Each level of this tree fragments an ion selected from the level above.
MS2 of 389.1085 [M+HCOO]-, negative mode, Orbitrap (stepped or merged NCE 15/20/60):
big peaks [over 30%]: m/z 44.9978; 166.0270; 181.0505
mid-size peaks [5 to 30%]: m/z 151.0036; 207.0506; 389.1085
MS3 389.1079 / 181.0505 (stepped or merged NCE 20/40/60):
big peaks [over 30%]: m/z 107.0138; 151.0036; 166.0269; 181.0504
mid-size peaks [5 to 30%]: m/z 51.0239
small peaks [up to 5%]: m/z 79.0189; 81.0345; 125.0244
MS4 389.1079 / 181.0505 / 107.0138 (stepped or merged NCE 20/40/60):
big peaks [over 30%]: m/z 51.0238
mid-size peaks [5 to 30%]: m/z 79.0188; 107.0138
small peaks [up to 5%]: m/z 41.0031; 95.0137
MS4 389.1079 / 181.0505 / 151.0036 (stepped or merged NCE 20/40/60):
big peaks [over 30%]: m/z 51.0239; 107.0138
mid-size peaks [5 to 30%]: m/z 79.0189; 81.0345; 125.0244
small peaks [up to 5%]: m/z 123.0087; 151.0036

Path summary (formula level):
C16H21O11-, minus C7H12O7 gives C9H9O4-, minus C3H6O2 gives C6H3O2-
C16H21O11-, minus C7H12O7 gives C9H9O4-, minus C2H6 gives C7H3O4-
- Predicted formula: C15H20O9
- Can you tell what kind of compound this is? Phenylpropanoids and polyketides / Tannins
- Structure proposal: COC(=O)c1ccc(OC2OC(CO)C(O)C(O)C2O)c(OC)c1
- Structure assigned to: Methyl vanillate glucoside
